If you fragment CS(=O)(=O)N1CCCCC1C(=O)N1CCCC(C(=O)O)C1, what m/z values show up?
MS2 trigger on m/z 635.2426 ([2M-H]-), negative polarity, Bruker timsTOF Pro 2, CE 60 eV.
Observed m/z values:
strong (>30%): 78.985 [CH3O2S-] 237.125 [C12H17N2O3-] 239.140 [C12H19N2O3-] 317.117 [C13H21N2O5S-]
medium (5-30%): 63.961 [O2S-] 128.073 [C6H10NO2-] 195.150 [C11H19N2O-] 273.127 [C12H21N2O3S-]
weak (<5%): 125.072 [C6H9N2O-]
